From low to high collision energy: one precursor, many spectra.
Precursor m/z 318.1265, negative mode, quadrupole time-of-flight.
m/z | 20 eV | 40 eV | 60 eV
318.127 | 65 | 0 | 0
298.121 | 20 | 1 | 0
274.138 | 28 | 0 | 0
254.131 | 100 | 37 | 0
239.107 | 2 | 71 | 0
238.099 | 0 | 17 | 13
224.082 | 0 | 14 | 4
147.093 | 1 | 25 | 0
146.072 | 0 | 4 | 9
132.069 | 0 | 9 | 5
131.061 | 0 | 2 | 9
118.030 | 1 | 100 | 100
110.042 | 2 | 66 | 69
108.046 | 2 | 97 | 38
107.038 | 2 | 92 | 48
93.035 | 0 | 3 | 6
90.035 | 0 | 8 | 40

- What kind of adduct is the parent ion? [M-H]-
- What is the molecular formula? C16H18FN3O3
- Tentative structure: Cc1nn(C)c(C)c1C(C)C(=O)Nc1cc(C(=O)O)ccc1F
- Give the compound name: 4-fluoro-3-[2-(1,3,5-trimethyl-1H-pyrazol-4-yl)propanamido]benzoic acid
